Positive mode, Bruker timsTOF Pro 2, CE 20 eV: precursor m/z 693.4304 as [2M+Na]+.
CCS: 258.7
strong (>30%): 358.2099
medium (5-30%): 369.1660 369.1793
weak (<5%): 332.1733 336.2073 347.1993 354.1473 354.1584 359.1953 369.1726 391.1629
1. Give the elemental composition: C18H29N3O3
